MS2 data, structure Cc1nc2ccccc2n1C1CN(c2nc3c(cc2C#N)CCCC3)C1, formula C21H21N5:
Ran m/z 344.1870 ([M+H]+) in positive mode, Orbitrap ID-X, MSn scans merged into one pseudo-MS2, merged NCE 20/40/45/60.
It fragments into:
- Major, over 30%: 157.0759 [C10H9N2+]	175.0865	184.0868 [C11H10N3+]	212.1182 [C13H14N3+]	344.1866 [C21H22N5+]
- Moderate, 5 to 30%: 103.0541	105.0446	130.0650 [C9H8N+]	140.0493 [C10H6N+]	142.0524 [C9H6N2+]	155.0602 [C10H7N2+]	159.0915 [C10H11N2+]	181.0760 [C12H9N2+]	220.0870	221.0949
- Minor, up to 5%: 174.1025 [C10H12N3+]
